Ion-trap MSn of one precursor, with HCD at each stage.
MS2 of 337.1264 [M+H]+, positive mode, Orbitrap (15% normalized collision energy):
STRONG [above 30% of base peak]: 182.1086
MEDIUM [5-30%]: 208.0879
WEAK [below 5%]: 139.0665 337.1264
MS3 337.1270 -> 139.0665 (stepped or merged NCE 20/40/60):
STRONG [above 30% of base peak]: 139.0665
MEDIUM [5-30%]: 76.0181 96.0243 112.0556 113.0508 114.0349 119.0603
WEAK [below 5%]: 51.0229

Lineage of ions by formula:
C16H16F3N4O+ -(C9H8F2N2O)-> C7H8FN2+
Formula: C16H15F3N4O
Smiles: O=C(Nc1cc(F)cc(F)c1)N1CCN(c2ncccc2F)CC1
